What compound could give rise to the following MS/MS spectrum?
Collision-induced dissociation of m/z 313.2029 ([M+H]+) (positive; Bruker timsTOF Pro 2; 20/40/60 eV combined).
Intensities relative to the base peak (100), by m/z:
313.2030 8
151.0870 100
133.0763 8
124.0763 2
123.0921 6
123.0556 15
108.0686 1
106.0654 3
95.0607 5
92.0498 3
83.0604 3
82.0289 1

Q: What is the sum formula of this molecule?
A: C18H24N4O
Q: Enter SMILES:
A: CC(C)c1nn(C)cc1C(=O)N1CC(N)C(c2ccccc2)C1
Q: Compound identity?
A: (3S,4R)-1-[1-methyl-3-(propan-2-yl)-1H-pyrazole-4-carbonyl]-4-phenylpyrrolidin-3-amine
